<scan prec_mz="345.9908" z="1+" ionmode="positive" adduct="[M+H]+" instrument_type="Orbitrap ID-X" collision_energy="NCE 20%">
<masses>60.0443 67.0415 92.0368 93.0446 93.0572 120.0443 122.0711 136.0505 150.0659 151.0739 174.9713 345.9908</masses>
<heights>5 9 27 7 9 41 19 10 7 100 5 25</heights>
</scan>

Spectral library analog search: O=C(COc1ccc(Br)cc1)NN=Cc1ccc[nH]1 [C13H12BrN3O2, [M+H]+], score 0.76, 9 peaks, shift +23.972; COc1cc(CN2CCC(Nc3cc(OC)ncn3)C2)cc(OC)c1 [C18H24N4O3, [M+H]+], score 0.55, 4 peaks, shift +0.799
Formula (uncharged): C13H10Cl3N3O2
Label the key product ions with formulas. 151.0739 C7H9N3O+, 150.0659 C7H8N3O+, 136.0505 C6H6N3O+, 122.0711 C6H8N3+, 93.0446 C5H5N2+, 92.0368 C5H4N2+, 67.0415 C4H5N+, 60.0443 C2H6NO+
Chemical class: Benzenoids / Phenol ethers
SMILES: O=C(COc1c(Cl)cc(Cl)cc1Cl)NN=Cc1ccc[nH]1
